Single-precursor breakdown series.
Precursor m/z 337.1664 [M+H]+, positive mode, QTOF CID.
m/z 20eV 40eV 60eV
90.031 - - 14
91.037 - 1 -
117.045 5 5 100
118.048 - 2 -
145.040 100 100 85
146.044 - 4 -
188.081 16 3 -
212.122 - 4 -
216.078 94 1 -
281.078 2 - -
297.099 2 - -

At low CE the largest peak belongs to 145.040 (C8H5N2O+); by high CE, 117.045 (C7H5N2+) is largest.
1. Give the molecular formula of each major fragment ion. 216.078 C11H10N3O2+, 188.081 C10H10N3O+, 145.040 C8H5N2O+, 117.045 C7H5N2+
2. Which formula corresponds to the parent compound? C19H20N4O2
3. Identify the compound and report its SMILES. CCc1ccccc1NC(=O)CN(C)C(=O)c1ccc2[nH]cnc2c1
